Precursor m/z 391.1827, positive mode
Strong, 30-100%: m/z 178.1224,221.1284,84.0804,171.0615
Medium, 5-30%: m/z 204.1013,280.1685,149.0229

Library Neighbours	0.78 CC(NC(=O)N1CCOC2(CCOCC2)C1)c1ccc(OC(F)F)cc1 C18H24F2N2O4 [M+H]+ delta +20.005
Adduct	[M+H]+
Formula	C21H24F2N2O3
Fragments	221.1284 C12H17N2O2+, 204.1013 C12H14NO2+, 178.1224 C11H16NO+, 171.0615 C9H9F2O+, 84.0804 C5H10N+
Diagnostic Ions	84.0804 = tetrahydropyridinium (piperidine type)
Smiles	CC(NC(=O)N1CCC(c2ccc(O)cc2)CC1)c1cccc(OC(F)F)c1
Instrument	Orbitrap ID-X
Collision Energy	NCE 30%
